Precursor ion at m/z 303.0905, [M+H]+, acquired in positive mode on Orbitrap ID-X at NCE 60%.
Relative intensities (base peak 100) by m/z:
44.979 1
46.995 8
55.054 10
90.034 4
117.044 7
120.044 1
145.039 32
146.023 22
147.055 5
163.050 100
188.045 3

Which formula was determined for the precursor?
C14H15N4O2S+
Label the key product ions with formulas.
55.054 C4H7+; 46.995 CH3S+
Identify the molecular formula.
C14H14N4O2S
Functional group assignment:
thioether; benzene ring; pyrimidine
Which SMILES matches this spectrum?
S(CCCC)c1nc(=O)c2nc3ccccc3c(=O)n2[nH]1
